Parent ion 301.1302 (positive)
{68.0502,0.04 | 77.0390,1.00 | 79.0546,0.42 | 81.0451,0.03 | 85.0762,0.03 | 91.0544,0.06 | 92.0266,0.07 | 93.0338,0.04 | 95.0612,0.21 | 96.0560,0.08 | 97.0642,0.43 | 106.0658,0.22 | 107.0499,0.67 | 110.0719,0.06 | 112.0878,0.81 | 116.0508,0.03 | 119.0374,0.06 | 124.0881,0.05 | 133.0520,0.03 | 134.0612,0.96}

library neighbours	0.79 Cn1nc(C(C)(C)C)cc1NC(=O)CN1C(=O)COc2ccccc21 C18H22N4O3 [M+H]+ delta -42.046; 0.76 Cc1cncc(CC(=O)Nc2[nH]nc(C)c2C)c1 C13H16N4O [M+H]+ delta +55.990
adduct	[M+H]+
formula	C15H16N4O3
precursor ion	C15H17N4O3+
smiles	Cc1cc(NC(=O)CN2C(=O)COc3ccccc32)n(C)n1
instrument	Bruker timsTOF Pro 2
collision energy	60 eV
ccs	170.7
